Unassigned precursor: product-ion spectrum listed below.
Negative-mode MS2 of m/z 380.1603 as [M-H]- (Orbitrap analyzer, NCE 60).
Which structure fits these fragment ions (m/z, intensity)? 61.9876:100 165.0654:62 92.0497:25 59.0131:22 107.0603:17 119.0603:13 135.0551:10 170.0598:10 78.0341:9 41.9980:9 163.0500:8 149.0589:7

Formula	C21H23N3O4
Smiles	COc1ccc(C2C(C(=O)NCc3ccncc3)OCC(=O)N2C2CC2)cc1
